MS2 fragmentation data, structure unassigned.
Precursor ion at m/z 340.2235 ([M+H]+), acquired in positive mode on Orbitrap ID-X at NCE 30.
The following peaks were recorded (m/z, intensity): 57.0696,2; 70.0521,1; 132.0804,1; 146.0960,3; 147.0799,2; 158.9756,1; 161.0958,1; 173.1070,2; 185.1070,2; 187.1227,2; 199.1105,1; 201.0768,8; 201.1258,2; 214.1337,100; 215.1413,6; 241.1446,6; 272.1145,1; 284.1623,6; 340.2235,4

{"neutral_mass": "339.2171", "precursor_ion": "C18H26N7+", "fragments": "284.1623 C14H18N7+, 215.1413 C13H17N3+, 214.1337 C13H16N3+", "neutral_losses": "C4H8 (butene) to 284.1623", "diagnostic_ions": "57.0696 = butyl cation", "formula": "C18H25N7", "rdbe": "10", "groups": "aniline nitrogen; benzene ring; pyrazole", "smiles": "Cc1ccc(C)c(-n2ncc(NCc3nnnn3C(C)(C)C)c2C)c1"}
